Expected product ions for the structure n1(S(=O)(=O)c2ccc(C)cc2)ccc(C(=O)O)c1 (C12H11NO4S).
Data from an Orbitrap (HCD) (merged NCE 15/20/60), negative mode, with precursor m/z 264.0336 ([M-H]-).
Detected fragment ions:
Mz 56.9800; I 13 / Mz 63.9620; I 13; assignment O2S- / Mz 66.0345; I 15; assignment C4H4N- / Mz 155.0170; I 11; assignment C7H7O2S- / Mz 220.0429; I 100; assignment C11H10NO2S- / Mz 264.0326; I 16; assignment C12H10NO4S-
